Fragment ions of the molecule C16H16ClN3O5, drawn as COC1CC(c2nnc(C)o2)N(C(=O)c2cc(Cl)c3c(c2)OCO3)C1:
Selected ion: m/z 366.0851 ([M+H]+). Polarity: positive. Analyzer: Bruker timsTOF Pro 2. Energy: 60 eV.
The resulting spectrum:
strong (>30%): 99.000 154.990 182.985
medium (5-30%): 72.985
weak (<5%): 124.980
CCS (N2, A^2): 184.8
